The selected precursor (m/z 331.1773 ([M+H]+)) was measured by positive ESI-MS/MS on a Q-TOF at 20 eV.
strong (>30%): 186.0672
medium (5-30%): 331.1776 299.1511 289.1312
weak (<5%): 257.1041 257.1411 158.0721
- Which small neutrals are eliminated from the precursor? CH4O (methanol) to 299.1511; C3H6 (propene) to 289.1312
- Molecular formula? C17H22N4O3
- Structure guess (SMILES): COC(=O)CCN(C(=O)c1cccc(-c2n[nH]c(C)n2)c1)C(C)C
